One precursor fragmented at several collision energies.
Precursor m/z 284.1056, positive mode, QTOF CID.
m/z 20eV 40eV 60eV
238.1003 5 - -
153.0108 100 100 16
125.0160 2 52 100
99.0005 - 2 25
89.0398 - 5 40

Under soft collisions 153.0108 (C8H6ClO+) leads; under hard collisions 125.0160 (C7H6Cl+) leads.
Selected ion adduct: [M+H]+
Base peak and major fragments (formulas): 153.0108 C8H6ClO+, 125.0160 C7H6Cl+, 89.0398 C7H5+
MolecularFormula: C14H18ClNO3
Deduced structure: Cc1cccc(C(=O)NC(CC(C)C)C(=O)O)c1Cl
Compound: (2S)-2-[(2-chloro-3-methylphenyl)formamido]-4-methylpentanoic acid
